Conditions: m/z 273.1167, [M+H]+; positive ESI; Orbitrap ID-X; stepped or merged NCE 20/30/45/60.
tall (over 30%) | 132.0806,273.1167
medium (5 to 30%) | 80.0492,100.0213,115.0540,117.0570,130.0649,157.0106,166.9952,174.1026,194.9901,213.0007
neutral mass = 272.1096
precursor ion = C14H17N4S+
fragments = 132.0806 C9H10N+, 130.0649 C9H8N+, 117.0570 C8H7N+, 115.0540 C9H7+, 80.0492 C5H6N+
formula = C14H16N4S
rdbe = 9
smiles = c1cncc(C2CCCN2c2nc(C3CC3)ns2)c1
